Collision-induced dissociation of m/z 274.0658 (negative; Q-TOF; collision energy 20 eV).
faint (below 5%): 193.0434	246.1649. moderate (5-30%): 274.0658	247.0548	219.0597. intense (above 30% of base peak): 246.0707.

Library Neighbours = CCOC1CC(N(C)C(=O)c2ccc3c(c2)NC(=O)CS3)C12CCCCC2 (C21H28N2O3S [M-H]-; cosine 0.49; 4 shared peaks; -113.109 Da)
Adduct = [M-H]-
Candidate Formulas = C13H13N3O2S (+0.8 ppm), C9H16ClF2NO4 (-1.9 ppm), C8H16F3N3S2 (-2.5 ppm), C9H13N3O7 (-8.3 ppm), C8H19FNO4PS (-9.3 ppm); 35 CHNOPSFCl formulas within 10 ppm
Formula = C13H13N3O2S
Fragments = 246.0707 C12H12N3OS-
Neutral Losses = CO (carbon monoxide) to 246.0707
Smiles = CC(C)c1csc2nc(Cc3cnoc3)[nH]c(=O)c12
